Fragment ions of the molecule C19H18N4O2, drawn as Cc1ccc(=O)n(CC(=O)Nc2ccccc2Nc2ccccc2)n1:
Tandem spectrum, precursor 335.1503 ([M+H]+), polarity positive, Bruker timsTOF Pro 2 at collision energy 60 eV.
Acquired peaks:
# +++ (over 30%)
123.0558 [C6H7N2O+] 95.0609 [C5H7N2+]
# ++ (5 to 30%)
206.0849 [C14H10N2+] 205.0768 [C14H9N2+] 105.0451 [C6H5N2+]
# + (up to 5%)
180.0805 179.0736 121.0401 [C6H5N2O+] 96.0450 94.0292 [C5H4NO+] 81.0451 [C4H5N2+] 80.0497
